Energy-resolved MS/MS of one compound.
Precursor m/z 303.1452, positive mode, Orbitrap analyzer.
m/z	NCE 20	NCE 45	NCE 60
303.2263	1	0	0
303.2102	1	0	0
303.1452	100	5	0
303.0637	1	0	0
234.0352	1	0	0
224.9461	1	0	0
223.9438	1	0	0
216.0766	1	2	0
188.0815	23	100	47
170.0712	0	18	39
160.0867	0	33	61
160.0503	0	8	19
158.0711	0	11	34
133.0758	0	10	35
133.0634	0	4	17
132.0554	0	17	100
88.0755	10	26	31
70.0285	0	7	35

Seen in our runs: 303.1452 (C15H19N4O3+) tops the low-energy scan, 132.0554 (C7H6N3+) tops the high-energy scan.
Question: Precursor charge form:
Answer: [M+H]+
Question: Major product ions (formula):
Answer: 188.0815 C10H10N3O+; 170.0712 C10H8N3+; 160.0867 C9H10N3+; 160.0503 C8H6N3O+; 158.0711 C9H8N3+; 133.0758 C8H9N2+; 133.0634 C7H7N3+; 132.0554 C7H6N3+
Question: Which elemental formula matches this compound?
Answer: C15H18N4O3
Question: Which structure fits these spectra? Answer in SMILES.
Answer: N#Cc1ccncc1N1CCOC(C(=O)N2CCOCC2)C1
